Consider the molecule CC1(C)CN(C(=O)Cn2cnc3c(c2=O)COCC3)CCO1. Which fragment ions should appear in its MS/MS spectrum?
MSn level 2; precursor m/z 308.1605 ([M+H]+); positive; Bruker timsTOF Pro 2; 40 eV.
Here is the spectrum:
High (>30%)	128.108, 278.150
Mid (5-30%)	98.097, 114.092, 135.056, 165.067, 193.061, 308.161
CCS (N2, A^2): 174.9
